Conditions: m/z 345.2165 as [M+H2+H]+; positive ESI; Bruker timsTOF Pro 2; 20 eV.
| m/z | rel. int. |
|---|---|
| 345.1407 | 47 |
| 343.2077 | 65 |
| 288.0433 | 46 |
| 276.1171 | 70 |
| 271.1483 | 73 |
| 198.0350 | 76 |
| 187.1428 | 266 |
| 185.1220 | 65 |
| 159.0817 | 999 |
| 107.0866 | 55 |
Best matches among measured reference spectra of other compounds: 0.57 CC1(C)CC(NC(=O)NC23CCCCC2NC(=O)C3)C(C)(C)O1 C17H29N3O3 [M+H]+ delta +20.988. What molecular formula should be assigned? C20H26N2O3. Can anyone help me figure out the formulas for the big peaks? 271.1483 C16H19N2O2+, 159.0817 C11H11O+, 107.0866 C8H11+. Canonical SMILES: Cc1c(C(C)NC(=O)NC2CCCC3OCCC23)oc2ccccc12.
